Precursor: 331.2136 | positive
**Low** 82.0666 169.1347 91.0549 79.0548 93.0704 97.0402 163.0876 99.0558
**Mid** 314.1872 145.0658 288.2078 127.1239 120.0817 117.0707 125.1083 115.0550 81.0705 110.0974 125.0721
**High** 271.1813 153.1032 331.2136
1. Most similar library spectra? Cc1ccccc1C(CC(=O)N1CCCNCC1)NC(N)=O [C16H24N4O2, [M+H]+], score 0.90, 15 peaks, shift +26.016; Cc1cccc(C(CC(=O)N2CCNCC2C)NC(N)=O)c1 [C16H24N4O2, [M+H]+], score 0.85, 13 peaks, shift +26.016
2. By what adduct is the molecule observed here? [M+H]+
3. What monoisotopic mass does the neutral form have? 330.2056
4. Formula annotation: C18H26N4O2
5. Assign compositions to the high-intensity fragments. 314.1872 C18H24N3O2+, 288.2078 C17H26N3O+, 271.1813 C17H23N2O+, 153.1032 C8H13N2O+, 145.0658 C10H9O+, 127.1239 C7H15N2+, 120.0817 C8H10N+, 117.0707 C9H9+
6. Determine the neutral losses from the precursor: H3N (ammonia) to 314.1872; CHNO (isocyanic acid) to 288.2078
7. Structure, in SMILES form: N1(C(=O)CC(NC(N)=O)c2ccccc2C)C2CCNCC1CC2
8. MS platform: Bruker timsTOF Pro 2
9. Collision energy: 20/40/60 eV combined
10. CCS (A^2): 180.4
